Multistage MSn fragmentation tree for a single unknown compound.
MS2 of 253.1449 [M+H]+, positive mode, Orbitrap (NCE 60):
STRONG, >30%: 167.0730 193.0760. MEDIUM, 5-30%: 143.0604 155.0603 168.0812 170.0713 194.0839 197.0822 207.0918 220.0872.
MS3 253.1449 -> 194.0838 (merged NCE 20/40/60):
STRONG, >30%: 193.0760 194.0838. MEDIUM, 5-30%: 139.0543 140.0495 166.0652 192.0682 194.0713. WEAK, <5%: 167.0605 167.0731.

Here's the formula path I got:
C15H17N4+ -(C2H7N2)-> C13H10N2+
{"formula": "C15H16N4", "smiles": "C1(C)CCN(c2cccc(-n3cccn3)c2C#N)C1"}
